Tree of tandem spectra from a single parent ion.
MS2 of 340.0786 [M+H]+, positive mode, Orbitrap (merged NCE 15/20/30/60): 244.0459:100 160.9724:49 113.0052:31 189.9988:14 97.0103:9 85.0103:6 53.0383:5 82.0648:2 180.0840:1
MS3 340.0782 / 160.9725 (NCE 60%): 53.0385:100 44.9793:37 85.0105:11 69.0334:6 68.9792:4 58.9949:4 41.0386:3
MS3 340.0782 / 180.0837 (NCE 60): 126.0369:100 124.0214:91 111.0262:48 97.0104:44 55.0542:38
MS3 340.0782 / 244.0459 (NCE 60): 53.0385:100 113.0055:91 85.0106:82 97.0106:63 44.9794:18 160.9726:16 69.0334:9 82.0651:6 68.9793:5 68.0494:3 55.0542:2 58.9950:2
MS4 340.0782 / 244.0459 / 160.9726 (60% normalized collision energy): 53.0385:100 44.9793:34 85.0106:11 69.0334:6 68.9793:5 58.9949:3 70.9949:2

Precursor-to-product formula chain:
C14H18N3O3S2+, minus C9H13N3O gives C5H5O2S2+
C14H18N3O3S2+, minus C4H4N2O gives C10H14NO2S2+, minus C5H9N gives C5H5O2S2+
formula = C14H17N3O3S2
smiles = Cc1ccc(S(=O)(=O)N2CCCC(Oc3ncccn3)C2)s1
